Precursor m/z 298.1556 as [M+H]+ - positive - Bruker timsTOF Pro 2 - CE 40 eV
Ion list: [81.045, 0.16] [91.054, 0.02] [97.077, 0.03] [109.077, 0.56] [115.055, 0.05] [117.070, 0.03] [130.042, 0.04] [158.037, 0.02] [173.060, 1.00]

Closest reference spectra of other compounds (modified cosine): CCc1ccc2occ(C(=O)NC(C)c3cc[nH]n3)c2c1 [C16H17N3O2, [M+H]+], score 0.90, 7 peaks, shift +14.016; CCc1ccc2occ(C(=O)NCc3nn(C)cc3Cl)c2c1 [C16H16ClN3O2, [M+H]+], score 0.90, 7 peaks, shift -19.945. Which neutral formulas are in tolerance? C10H19N9S (-0.3 ppm), C17H19N3O2 (+2.0 ppm), C12H19F4N3O (+6.4 ppm), C13H25ClFNO3 (-8.0 ppm); 22 CHNOPSFCl formulas within 10 ppm. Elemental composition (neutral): C17H19N3O2. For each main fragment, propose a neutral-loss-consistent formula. 173.060 C11H9O2+, 109.077 C6H9N2+, 81.045 C4H5N2+. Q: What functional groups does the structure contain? amide; benzene ring; furan; imidazole. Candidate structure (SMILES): CCc1ccc2occ(C(=O)NCc3nccn3CC)c2c1.
